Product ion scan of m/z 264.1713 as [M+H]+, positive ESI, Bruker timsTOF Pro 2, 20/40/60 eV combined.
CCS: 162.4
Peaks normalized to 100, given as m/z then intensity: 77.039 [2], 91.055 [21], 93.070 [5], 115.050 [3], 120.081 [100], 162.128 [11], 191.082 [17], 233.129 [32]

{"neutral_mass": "263.1634", "formula": "C14H21N3O2", "neutral_losses": "CH5N (methylamine) to 233.129", "smiles": "CNC(=O)NC(=O)CN(c1ccccc1C)C(C)C", "name": "3-methyl-1-{2-[(2-methylphenyl)(propan-2-yl)amino]acetyl}urea"}
